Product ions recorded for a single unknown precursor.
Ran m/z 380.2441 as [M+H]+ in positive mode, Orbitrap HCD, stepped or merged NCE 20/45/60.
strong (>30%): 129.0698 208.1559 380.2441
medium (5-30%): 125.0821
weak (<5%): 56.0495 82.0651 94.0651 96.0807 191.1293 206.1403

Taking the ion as [M+H]+, the neutral mass is 380.2441 - 1.0073 = 379.2368 Da.
Against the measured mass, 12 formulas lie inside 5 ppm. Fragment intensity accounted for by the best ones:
C22H29N5O -1.0 ppm, 100%
C17H29F4N5 +2.4 ppm, 75%
C19H30FN5O2 -4.0 ppm, 100%
Coverage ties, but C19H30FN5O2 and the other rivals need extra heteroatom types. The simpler C22H29N5O is right (-1.0 ppm; RDBE 11).
Fragments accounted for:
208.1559 C10H18N5+, loss of C12H12O
206.1403 C10H16N5+, loss of C12H14O
191.1293 C10H15N4+, loss of C12H15NO
129.0698 C10H9+, loss of C12H21N5O
125.0821 C5H9N4+, loss of C17H21NO
82.0651 C5H8N+, loss of C17H22N4O
Result: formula C22H29N5O, SMILES O=C(CC1CCc2ccccc2C1)N1CCC(c2nnc3n2CCNC3)CC1
